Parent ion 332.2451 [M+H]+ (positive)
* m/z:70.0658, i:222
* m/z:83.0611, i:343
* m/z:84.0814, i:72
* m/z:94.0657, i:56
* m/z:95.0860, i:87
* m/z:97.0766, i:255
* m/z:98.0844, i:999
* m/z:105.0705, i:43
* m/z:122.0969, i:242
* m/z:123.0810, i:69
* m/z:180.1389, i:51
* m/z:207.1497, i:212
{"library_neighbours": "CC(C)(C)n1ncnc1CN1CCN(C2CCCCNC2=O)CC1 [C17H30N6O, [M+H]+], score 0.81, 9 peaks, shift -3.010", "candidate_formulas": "C18H29N5O (+1.9 ppm), C13H29F4N5 (+5.8 ppm), C15H33N5OS (-8.3 ppm); 9 CHNOPSFCl formulas within 10 ppm", "formula": "C18H29N5O", "precursor_ion": "C18H30N5O+", "groups": "tertiary amine, nitrile, piperazine, imidazole", "smiles": "CN1CCN(CCCC2(C#N)CCOCC2)CC1c1nccn1C", "instrument": "Bruker timsTOF Pro 2", "collision_energy": "60 eV", "ccs": "179.9"}
